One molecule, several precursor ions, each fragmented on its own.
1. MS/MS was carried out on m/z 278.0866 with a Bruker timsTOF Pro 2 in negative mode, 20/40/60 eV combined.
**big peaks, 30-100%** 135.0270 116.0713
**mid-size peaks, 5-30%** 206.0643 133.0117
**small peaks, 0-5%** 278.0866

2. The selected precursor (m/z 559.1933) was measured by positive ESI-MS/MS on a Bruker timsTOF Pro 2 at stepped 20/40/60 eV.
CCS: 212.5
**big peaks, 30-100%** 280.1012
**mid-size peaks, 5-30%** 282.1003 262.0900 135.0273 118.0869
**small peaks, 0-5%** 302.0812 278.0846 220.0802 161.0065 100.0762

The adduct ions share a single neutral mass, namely 279.0939 from 278.0866 as [M-H]-, 279.0930 from 559.1933 as [2M+H]+.
{"formula": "C14H17NO3S", "fragments": "from the [2M+H]+ precursor, 280.1012 C14H18NO3S+, 278.0846 C14H16NO3S+, 262.0900 C14H16NO2S+, 135.0273 C8H7S+, 118.0869 C5H12NO2+", "name": "3-[1-(2,3-dihydro-1-benzothiophen-3-yl)-N-ethylformamido]propanoic acid", "smiles": "CCN(CCC(=O)O)C(=O)C1CSc2ccccc21"}
